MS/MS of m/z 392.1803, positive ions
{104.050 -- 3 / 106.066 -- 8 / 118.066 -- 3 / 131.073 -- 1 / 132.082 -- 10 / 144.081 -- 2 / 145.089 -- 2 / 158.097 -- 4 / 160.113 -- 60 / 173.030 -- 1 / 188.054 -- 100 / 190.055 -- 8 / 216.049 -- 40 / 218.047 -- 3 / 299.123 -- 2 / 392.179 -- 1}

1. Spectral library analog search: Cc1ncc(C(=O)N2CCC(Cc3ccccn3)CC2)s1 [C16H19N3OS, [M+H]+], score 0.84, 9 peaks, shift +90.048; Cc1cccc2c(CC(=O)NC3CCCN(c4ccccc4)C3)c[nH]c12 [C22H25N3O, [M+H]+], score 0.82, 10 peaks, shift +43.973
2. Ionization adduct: [M+H]+
3. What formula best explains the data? C23H25N3OS
4. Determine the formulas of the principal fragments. 216.049 C12H10NOS+, 188.054 C11H10NS+, 160.113 C11H14N+, 132.082 C9H10N+, 106.066 C7H8N+
5. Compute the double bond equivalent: 13
6. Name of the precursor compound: 2-(2,4-dimethylphenyl)-N-(1-phenylpiperidin-4-yl)-1,3-thiazole-5-carboxamide
7. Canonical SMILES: N1(c2ccccc2)CCC(NC(=O)c2cnc(-c3ccc(C)cc3C)s2)CC1
8. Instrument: Bruker timsTOF Pro 2
9. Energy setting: 40 eV
10. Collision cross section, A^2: 205.2
